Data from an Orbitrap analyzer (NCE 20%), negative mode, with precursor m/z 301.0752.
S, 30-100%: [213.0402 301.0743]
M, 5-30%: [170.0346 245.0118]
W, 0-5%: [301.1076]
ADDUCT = [M-H]-
CANDIDATE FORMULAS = C8H17Cl2FN6O (-0.1 ppm), C10H19FO7S (-3.6 ppm), C14H14N4O2S (-4.2 ppm), C8H13F3N4O5 (-4.4 ppm); 24 CHNOPSFCl formulas within 5 ppm
FORMULA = C14H14N4O2S
FRAGMENTS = 245.0118 C10H5N4O2S-, 213.0402 C10H5N4O2-
NEUTRAL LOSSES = C4H8 (butene) to 245.0118
GROUPS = thioether; benzene ring; pyrimidine
SMILES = CCCCSc1nc(=O)c2nc3ccccc3c(=O)n2[nH]1
